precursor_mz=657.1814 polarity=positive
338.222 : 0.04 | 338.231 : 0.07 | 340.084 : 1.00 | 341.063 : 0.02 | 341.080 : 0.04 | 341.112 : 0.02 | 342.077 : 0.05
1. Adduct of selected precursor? [2M+Na]+
2. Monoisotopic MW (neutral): 317.0946
3. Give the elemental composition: C14H15N5O2S
4. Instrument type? Bruker timsTOF Pro 2
5. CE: 20/40/60 eV combined
6. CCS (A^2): 241.7
